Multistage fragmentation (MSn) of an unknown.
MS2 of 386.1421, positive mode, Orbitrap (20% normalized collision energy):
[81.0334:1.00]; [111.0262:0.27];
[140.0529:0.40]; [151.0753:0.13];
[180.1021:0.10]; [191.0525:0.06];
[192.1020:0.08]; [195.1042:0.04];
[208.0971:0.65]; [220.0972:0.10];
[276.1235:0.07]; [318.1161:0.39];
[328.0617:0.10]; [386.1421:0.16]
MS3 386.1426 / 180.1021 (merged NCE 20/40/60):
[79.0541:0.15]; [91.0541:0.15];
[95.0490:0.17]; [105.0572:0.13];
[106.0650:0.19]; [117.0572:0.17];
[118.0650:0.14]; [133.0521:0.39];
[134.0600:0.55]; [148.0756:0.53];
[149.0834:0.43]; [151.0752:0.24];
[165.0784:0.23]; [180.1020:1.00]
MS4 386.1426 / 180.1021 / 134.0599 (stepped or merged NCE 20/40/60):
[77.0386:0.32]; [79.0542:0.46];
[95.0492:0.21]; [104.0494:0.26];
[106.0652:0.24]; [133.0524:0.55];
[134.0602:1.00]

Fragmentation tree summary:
C21H24NO4S+, minus C11H10O2S gives C10H14NO2+, minus C2H6O gives C8H8NO+
Fragmented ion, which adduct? [M+H]+
Formula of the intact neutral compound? C21H23NO4S
Predicted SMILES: COc1ccc(CC(=O)N(CCc2cccs2)Cc2ccco2)cc1OC
